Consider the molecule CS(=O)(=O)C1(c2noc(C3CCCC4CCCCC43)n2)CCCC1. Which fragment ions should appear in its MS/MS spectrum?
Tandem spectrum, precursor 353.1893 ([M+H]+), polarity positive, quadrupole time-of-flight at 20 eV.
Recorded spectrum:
+++ (> 30 %): [273.1967,353.1899]
++ (5–30 %): [109.0766,137.1330]
